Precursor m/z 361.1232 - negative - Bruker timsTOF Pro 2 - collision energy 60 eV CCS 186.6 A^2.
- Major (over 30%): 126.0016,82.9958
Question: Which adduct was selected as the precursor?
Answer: [M+HCOO]-
Question: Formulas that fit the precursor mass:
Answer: C17H20N2O2S (+1.4 ppm), C22H17FO (-4.3 ppm), C14H19ClF2N4 (-5.2 ppm), C11H20ClF3N4O (-8.8 ppm); 51 CHNOPSFCl formulas within 10 ppm
Question: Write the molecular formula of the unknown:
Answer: C17H20N2O2S
Question: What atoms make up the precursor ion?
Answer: C18H21N2O4S-
Question: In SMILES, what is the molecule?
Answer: CC(C)(CNC(=O)c1cc(C(N)=O)cs1)Cc1ccccc1
